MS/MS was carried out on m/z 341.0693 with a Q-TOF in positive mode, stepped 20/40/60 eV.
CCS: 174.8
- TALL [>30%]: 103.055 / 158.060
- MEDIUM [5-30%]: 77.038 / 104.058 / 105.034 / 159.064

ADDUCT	[M+H]+
FORMULA	C14H11F3N4OS
GROUPS	thioether, benzene ring, trifluoromethyl
SMILES	Cn1c(SCc2ncc(-c3ccccc3)o2)nnc1C(F)(F)F
